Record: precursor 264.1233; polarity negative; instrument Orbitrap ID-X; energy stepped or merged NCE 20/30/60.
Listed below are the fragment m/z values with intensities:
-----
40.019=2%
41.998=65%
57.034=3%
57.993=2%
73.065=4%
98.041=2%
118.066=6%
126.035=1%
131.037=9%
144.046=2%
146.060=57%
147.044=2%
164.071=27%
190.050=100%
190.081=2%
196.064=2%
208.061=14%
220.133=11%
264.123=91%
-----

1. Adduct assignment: [M-H]-
2. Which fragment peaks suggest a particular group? 41.998 = cyanate
3. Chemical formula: C14H19NO4
4. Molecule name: (S)-3-(1-TERT-BUTOXYCARBONYLAMINO-ETHYL)-BENZOIC ACID
5. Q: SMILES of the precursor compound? c1(C(C)NC(=O)OC(C)(C)C)cccc(C(=O)O)c1
